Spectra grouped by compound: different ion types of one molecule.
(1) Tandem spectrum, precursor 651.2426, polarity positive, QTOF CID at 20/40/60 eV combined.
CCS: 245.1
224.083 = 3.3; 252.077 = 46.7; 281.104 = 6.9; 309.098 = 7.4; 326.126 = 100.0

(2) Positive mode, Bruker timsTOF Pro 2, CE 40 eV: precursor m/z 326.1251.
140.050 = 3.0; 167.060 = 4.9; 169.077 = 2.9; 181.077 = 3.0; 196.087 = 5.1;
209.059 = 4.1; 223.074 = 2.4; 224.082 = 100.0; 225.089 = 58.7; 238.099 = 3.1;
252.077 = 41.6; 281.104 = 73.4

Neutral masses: 325.1177 from 651.2426 as [2M+H]+, 325.1178 from 326.1251 as [M+H]+.
formula	C16H15N5O3
fragments	from the [2M+H]+ precursor, 326.126 C16H16N5O3+; 309.098 C16H13N4O3+; 281.104 C15H13N4O2+; 252.077 C14H10N3O2+; 224.083 C13H10N3O+
smiles	Cn1c(=O)[nH]c2ncc(-c3cccc(C(=O)NCC(N)=O)c3)cc21
